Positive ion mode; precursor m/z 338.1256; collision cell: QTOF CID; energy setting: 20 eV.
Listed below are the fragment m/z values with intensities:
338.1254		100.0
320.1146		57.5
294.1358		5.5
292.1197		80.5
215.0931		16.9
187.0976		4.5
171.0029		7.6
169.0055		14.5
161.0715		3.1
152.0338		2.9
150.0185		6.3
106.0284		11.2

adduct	[M+H]+
formula	C17H15N5O3
smiles	N#Cc1cccnc1N1CCN(C(=O)c2ccc(C(=O)O)nc2)CC1
